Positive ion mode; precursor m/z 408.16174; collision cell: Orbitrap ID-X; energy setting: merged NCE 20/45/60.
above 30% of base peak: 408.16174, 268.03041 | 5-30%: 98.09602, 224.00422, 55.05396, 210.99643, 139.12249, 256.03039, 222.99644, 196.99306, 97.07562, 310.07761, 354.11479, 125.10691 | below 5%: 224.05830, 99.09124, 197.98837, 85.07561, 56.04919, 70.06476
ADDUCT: [M+H]+
FORMULA: C19H26ClN5OS
SMILES: Clc1nc(N2CCOCC2)c2sc(CN3CCN(CC4CC4)CC3)cc2n1
